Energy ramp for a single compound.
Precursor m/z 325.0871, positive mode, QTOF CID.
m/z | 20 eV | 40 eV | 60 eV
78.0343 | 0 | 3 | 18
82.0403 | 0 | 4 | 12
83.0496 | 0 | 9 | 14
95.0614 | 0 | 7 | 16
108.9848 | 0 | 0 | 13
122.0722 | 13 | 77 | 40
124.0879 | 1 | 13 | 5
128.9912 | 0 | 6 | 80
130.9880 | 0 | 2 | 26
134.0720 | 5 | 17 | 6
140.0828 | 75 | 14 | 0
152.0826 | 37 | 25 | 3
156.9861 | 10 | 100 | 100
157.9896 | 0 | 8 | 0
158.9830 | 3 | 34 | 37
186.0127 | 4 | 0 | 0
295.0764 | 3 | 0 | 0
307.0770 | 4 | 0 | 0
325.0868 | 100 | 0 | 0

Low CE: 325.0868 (C14H15ClFN4O2+) most intense. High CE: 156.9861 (C7H3ClFO+) most intense.
ADDUCT	[M+H]+
FORMULA	C14H14ClFN4O2
SMILES	O=C(NCC1CCOC1c1ncn[nH]1)c1cccc(Cl)c1F
